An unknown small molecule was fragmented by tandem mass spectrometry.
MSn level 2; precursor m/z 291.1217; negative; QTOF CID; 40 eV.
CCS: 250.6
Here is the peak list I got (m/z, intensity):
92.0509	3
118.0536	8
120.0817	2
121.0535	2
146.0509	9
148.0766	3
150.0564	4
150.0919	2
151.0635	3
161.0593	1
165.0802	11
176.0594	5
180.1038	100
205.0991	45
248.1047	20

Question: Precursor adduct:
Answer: [M-H]-
Question: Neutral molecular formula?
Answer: C12H16N6O3
Question: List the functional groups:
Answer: ester, amide, methoxy
Question: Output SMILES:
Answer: CCCc1c(C(=O)Nc2nnn[nH]2)[nH]c(C)c1C(=O)OC
